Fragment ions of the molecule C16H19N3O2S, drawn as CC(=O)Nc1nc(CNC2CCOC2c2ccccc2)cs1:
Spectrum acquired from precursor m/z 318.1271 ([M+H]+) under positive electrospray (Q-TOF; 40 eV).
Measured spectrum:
86.0063	3%
91.0547	23%
96.0447	2%
105.0342	3%
113.0174	100%
117.0706	3%
128.0629	4%
129.0703	4%
147.0814	3%
155.0283	26%
161.0428	3%
203.0647	9%
Collision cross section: 174.5
